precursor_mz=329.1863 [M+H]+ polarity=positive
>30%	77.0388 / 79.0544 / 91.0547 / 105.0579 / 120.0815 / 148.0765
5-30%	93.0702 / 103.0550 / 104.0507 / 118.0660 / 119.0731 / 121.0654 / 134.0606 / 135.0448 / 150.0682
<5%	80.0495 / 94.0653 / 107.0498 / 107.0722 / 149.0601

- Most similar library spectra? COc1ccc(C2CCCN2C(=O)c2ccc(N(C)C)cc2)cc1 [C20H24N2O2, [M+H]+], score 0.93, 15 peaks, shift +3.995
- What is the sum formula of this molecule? C19H24N2O3
- Structure, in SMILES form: COc1ccc(OC)c(CCNC(=O)c2ccc(N(C)C)cc2)c1
- MS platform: Bruker timsTOF Pro 2
- Collision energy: 60 eV
- Collision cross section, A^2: 182.6
